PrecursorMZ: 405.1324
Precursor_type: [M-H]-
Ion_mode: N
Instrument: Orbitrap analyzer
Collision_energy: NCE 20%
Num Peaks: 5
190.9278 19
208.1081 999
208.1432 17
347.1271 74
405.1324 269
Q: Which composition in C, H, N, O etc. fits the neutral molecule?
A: C19H23ClN4O4
Q: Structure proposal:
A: CCc1cc(=O)n(CC(=O)Nc2ccc(OC)c(Cl)c2)c(N2CCOCC2)n1
Q: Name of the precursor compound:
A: N-(3-CHLORO-4-METHOXYPHENYL)-2-[4-ETHYL-2-(MORPHOLIN-4-YL)-6-OXO-1,6-DIHYDROPYRIMIDIN-1-YL]ACETAMIDE
